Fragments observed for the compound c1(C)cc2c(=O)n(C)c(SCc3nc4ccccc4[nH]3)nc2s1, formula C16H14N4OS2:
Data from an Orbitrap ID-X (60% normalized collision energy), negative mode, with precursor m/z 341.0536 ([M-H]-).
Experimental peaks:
57.9751 [12]
81.9751 [3]
120.9984 [16]
136.0092 [7] <C6H4N2S->
153.9782 [18]
210.9994 [100] <C8H7N2OS2->
